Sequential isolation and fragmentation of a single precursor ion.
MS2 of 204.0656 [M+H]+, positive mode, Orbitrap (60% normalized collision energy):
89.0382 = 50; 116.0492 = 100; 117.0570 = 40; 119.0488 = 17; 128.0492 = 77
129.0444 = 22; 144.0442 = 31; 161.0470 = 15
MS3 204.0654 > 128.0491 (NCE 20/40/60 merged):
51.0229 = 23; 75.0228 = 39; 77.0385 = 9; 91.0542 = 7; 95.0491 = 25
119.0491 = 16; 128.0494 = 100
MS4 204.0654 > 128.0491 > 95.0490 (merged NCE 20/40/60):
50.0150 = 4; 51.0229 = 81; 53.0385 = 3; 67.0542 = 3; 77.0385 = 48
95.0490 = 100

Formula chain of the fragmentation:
C11H10NO3+ -(C2H4O3)-> C9H6N+
formula	C11H9NO3
smiles	COc1cc(C(=O)O)c2ccccc2n1
